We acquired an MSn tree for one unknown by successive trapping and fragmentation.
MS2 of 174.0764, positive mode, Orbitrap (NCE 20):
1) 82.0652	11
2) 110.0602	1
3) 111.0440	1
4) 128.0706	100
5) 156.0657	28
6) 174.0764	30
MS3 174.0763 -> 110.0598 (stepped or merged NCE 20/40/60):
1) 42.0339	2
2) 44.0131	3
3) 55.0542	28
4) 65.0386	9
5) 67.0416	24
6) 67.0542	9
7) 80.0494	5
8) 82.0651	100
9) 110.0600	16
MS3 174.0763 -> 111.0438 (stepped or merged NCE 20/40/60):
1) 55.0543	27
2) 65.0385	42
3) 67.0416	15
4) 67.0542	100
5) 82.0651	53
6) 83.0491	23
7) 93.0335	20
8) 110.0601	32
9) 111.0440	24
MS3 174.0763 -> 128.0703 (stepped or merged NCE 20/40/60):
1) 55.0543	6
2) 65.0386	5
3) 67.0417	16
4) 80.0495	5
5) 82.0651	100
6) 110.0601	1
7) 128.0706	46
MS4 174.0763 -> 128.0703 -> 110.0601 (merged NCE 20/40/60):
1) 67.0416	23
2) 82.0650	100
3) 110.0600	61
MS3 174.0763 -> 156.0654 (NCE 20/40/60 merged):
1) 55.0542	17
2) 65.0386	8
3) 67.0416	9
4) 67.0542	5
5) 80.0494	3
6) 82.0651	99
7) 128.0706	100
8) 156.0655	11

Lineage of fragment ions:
C7H12NO4+ -(CH4O3)-> C6H8NO+
C7H12NO4+ -(CH5NO2)-> C6H7O2+
C7H12NO4+ -(CH2O2)-> C6H10NO2+ -(H2O)-> C6H8NO+
C7H12NO4+ -(H2O)-> C7H10NO3+
1. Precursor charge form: [M+H]+
2. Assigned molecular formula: C7H11NO4
3. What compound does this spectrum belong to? trans-ACPD
4. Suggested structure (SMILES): NC1(C(=O)O)CCC(C(=O)O)C1
